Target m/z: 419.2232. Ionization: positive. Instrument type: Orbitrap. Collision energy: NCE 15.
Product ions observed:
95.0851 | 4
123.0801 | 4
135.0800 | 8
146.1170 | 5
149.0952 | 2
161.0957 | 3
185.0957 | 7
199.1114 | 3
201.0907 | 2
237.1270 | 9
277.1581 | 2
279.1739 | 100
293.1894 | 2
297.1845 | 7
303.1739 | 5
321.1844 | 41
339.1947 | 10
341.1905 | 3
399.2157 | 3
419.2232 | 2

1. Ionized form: [M+H]+
2. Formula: C24H31FO5
3. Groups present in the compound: ester; ketone; alcohol; steroid-type tetracycle
4. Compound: Fluorometholone acetate
5. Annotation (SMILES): CC(=O)OC1(C(C)=O)CCC2C3CC(C)C4=CC(=O)C=CC4(C)C3(F)C(O)CC21C
